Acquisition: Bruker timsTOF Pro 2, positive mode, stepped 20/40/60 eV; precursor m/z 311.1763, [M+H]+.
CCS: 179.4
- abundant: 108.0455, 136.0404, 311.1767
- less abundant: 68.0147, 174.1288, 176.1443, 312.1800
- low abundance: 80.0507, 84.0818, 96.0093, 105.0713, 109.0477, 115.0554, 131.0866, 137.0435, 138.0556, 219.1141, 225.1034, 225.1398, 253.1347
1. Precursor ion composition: C19H23N2O2+
2. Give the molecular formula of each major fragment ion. 176.1443 C12H18N+; 136.0404 C7H6NO2+; 108.0455 C6H6NO+
3. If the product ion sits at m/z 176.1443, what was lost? C7H5NO2
4. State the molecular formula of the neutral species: C19H22N2O2
5. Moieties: amide; benzene ring; piperidine
6. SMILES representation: Cc1ccccc1C1CCN(C(=O)c2conc2C2CC2)CC1
